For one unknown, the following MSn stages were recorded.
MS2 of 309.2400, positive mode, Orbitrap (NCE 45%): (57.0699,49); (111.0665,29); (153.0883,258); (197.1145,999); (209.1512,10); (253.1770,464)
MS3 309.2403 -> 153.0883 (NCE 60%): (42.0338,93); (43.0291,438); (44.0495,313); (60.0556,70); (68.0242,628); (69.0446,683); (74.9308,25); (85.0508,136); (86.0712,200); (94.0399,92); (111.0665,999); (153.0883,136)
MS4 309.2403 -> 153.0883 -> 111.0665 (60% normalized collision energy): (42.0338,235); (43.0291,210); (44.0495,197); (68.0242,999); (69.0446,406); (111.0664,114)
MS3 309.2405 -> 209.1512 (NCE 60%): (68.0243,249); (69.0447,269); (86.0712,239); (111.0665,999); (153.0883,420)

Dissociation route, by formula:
C15H29N6O+ -(C6H12O)-> C9H17N6+
{"adduct": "[M+H]+", "formula": "C15H28N6O", "name": "N~2~-(sec-butyl)-N~4~-(tert-butyl)-6-(4-morpholinyl)-1,3,5-triazine-2,4-diamine", "smiles": "N1(c2nc(NC(C)CC)nc(NC(C)(C)C)n2)CCOCC1"}
